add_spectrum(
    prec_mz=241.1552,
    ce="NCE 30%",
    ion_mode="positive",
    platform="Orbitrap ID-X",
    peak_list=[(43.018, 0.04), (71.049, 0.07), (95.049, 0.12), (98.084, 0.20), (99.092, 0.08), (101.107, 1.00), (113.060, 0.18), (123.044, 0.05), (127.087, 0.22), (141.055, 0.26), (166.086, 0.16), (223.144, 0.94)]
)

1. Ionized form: [M+H]+
2. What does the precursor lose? H2O (water) to 223.144
3. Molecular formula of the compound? C12H20N2O3
4. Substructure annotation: carboxylic acid, amide, tertiary amine, piperazine
5. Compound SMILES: CN1CCN(C(=O)C2C(C(=O)O)C2(C)C)CC1
